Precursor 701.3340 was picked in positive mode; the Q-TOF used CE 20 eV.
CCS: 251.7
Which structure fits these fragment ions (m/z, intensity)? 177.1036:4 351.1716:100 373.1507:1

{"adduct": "[2M+H]+", "neutral_mass": "350.1630", "formula": "C21H22N2O3", "fragments": "351.1716 C21H23N2O3+; 177.1036 C10H13N2O+", "groups": "amide, lactam, benzene ring", "name": "2-(3,4-dihydro-2H-1-benzopyran-4-yl)-N-[3-(2-oxopyrrolidin-1-yl)phenyl]acetamide", "smiles": "O=C(CC1CCOc2ccccc21)Nc1cccc(N2CCCC2=O)c1"}
